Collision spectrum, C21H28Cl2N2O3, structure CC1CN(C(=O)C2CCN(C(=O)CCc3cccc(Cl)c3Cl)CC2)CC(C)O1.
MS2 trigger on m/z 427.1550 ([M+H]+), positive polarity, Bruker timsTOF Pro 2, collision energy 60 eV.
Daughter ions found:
84.0811 [0.69] (C5H10N+), 94.0657 [0.17] (C6H8N+), 98.0970 [0.28] (C6H12N+), 101.0393 [0.09] (C8H5+), 102.0471 [0.18] (C8H6+), 112.0765 [1.00] (C6H10NO+), 116.1078 [0.30] (C6H14NO+), 137.0160 [0.31] (C8H6Cl+), 158.9765 [0.11] (C7H5Cl2+), 172.9924 [0.34] (C8H7Cl2+)
CCS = 202.3
